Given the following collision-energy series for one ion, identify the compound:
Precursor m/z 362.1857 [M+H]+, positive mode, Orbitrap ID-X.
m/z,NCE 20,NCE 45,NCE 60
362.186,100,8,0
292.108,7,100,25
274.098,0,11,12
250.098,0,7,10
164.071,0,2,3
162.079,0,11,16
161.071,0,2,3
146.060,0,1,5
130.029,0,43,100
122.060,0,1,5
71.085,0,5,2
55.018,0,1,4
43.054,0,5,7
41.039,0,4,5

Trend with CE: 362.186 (C22H24N3O2+) dominant early, 130.029 (C8H4NO+) dominant late.
{"fragments": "292.108 C17H14N3O2+, 274.098 C17H12N3O+, 250.098 C15H12N3O+, 162.079 C9H10N2O+, 130.029 C8H4NO+", "formula": "C22H23N3O2", "smiles": "CC(C)CCN1C(=O)CCc2cc(NC(=O)c3ccc(C#N)cc3)ccc21"}
